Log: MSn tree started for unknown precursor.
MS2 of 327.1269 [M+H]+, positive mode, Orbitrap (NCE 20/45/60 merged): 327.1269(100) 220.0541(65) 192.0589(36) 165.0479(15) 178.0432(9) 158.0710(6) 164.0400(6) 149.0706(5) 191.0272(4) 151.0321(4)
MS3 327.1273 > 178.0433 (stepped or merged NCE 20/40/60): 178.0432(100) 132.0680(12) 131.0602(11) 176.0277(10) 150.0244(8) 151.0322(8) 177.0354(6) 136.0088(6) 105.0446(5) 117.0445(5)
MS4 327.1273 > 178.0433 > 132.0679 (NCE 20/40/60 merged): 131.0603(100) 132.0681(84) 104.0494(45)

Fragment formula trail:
C17H19N4OS+ -(C9H11NO)-> C8H8N3S+ -(NS)-> C8H8N2+
FORMULA: C17H18N4OS
SMILES: CN(C)c1ccnc2sc(C(=O)NCc3ccccc3)c(N)c12
